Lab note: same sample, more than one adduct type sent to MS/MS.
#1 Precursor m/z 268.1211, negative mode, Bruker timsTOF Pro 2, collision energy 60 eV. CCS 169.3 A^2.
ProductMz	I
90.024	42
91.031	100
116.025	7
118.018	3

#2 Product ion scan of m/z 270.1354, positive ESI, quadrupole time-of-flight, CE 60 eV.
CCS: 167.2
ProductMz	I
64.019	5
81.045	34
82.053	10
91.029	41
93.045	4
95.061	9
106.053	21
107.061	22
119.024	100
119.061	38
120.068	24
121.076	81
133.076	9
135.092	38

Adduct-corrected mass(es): 269.1284 from 268.1211 as [M-H]-; 269.1281 from 270.1354 as [M+H]+.
formula: C14H15N5O
fragments: from the [M+H]+ precursor, 135.092 C8H11N2+, 121.076 C7H9N2+, 119.061 C7H7N2+, 119.024 C6H3N2O+, 91.029 C5H3N2+
smiles: N#Cc1cc(C(=O)NCC2CCn3ccnc3C2)c[nH]1
name: 5-cyano-N-({5H,6H,7H,8H-imidazo[1,2-a]pyridin-7-yl}methyl)-1H-pyrrole-3-carboxamide
